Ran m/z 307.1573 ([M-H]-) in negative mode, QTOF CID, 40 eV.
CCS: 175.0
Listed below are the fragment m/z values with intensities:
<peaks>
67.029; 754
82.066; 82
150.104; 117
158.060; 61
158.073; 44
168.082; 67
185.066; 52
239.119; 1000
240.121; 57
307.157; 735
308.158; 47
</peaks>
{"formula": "C18H20N4O", "groups": "amide; benzene ring; indole; piperidine; pyrazole", "smiles": "Cc1[nH]c2ccccc2c1C(=O)N1CCCC(n2cccn2)C1"}
